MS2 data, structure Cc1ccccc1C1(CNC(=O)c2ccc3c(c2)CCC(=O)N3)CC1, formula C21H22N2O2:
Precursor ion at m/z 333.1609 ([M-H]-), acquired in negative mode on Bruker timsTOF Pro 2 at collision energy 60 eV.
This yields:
116.050:5 131.037:2 144.045:26 145.053:100 146.061:17 159.069:3 171.057:5 201.068:19
Ion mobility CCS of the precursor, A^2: 193.9
